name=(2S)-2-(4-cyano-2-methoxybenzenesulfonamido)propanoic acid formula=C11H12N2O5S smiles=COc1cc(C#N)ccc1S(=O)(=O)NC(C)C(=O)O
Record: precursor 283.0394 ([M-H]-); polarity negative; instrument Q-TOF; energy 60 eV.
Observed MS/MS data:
77.965	35
102.035	100
105.022	7
118.028	5
118.032	2
132.033	58
133.018	6
CCS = 158.5
